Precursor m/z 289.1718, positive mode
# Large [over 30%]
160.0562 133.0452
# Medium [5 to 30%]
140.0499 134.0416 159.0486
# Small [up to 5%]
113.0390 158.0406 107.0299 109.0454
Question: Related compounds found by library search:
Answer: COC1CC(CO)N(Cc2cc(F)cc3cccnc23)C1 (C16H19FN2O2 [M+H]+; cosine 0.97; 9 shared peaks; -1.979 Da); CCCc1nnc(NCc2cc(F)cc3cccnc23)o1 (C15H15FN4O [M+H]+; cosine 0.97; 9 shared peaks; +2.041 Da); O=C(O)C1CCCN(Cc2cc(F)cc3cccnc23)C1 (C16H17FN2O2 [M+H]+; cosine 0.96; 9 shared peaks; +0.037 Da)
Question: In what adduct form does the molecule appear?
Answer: [M+H]+
Question: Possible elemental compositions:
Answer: C19H25Cl (+0.2 ppm), C17H21FN2O (+2.5 ppm), C17H24N2S (-5.2 ppm), C12H21F5N2 (+7.1 ppm); 16 CHNOPSFCl formulas within 10 ppm
Question: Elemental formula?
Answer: C17H21FN2O
Question: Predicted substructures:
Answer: alcohol; tertiary amine; benzene ring; pyridine; piperidine; aryl fluoride
Question: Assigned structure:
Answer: CC1CC(CO)CCN1Cc1cc(F)cc2cccnc12
Question: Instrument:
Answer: Bruker timsTOF Pro 2
Question: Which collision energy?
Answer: 60 eV
Question: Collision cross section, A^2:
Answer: 164.2
